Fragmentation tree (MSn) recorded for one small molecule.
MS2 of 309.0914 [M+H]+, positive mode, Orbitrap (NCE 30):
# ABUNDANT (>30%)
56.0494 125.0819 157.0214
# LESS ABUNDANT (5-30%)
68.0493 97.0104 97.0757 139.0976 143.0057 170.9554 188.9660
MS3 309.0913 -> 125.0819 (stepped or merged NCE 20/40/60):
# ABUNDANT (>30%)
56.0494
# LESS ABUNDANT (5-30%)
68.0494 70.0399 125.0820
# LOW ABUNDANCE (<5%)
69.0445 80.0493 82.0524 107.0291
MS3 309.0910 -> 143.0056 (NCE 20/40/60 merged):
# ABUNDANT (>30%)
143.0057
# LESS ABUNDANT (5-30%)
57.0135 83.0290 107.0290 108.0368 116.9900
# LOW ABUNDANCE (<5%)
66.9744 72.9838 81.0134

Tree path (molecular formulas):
C14H15ClFN4O+ -(C9H6ClFO)-> C5H9N4+
C14H15ClFN4O+ -(C7H10N4O)-> C7H5ClF+
1. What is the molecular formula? C14H14ClFN4O
2. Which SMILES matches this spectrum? O=C(CCc1c(F)cccc1Cl)N1CC(n2ccnn2)C1
